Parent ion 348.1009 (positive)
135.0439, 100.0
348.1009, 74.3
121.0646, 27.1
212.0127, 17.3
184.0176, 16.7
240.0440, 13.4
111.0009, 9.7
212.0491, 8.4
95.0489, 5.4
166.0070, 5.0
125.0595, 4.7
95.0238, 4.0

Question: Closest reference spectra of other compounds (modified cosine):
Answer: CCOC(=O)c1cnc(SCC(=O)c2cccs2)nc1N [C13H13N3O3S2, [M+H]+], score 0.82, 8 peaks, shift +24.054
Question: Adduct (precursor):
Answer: [M+H]+
Question: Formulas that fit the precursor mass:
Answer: C15H19ClFNO5 (+0.1 ppm), C16H17N3O4S (-1.0 ppm), C11H20F2NO7P (-2.7 ppm), C15H15FN5O2P (-3.2 ppm); 43 CHNOPSFCl formulas within 5 ppm
Question: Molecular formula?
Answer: C16H17N3O4S
Question: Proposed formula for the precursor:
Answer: C16H18N3O4S+
Question: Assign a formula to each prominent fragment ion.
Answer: 240.0440 C9H10N3O3S+; 212.0491 C8H10N3O2S+; 212.0127 C7H6N3O3S+; 184.0176 C6H6N3O2S+; 135.0439 C8H7O2+; 121.0646 C8H9O+; 111.0009 C4H3N2S+; 95.0489 C6H7O+
Question: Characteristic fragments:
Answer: 135.0439 = methylenedioxybenzyl or methoxybenzoyl
Question: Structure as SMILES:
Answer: CCOC(=O)c1cnc(SCC(=O)c2ccc(OC)cc2)nc1N
Question: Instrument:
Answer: Orbitrap ID-X
Question: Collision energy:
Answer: merged NCE 20/30/60
